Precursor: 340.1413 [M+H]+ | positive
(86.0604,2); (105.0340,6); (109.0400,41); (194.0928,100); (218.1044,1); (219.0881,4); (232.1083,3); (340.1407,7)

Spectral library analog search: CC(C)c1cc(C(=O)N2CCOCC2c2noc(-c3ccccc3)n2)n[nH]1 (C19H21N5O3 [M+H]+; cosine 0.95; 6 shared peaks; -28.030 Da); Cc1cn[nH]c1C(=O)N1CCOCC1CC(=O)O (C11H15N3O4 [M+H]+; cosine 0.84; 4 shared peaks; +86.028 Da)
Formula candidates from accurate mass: C17H17N5O3 (+2.6 ppm), C17H25NO2S2 (+4.0 ppm), C14H21ClF3N3O (+4.4 ppm), C12H18ClN9O (+5.1 ppm); 47 CHNOPSFCl formulas within 10 ppm
State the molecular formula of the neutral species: C17H17N5O3
Formula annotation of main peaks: 232.1083 C12H14N3O2+; 194.0928 C9H12N3O2+; 109.0400 C5H5N2O+
Structure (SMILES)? C1COCC(c2noc(-c3ccccc3)n2)N1C(=O)c1cc(C)n[nH]1
Instrument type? Bruker timsTOF Pro 2
Which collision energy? 20 eV
Collision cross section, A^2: 182.4
